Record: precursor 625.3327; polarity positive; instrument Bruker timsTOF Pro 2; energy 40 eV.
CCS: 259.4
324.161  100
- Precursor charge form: [2M+Na]+
- Provide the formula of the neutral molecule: C15H27NO3S
- Assign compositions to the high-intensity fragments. 324.161 C15H27NNaO3S+
- What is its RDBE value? 3
- What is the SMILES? CC1CCC(NC(=O)CS(=O)(=O)C2CCCC2)C(C)C1
